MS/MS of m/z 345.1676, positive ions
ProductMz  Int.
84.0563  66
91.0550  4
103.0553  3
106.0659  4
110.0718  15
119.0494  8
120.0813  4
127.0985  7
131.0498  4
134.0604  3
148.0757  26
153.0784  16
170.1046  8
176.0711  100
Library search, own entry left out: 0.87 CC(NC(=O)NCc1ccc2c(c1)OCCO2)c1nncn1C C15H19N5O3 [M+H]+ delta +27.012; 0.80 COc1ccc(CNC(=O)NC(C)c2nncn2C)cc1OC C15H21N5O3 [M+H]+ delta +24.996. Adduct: [M+H]+. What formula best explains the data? C16H20N6O3. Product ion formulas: 176.0711 C10H10NO2+, 153.0784 C6H9N4O+, 148.0757 C9H10NO+, 110.0718 C5H8N3+, 84.0563 C3H6N3+. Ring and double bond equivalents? 10. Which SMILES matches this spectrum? CC(NC(=O)NC(C)c1nncn1C)c1ccc2c(c1)NC(=O)CO2. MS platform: Bruker timsTOF Pro 2. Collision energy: 40 eV. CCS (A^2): 172.3.
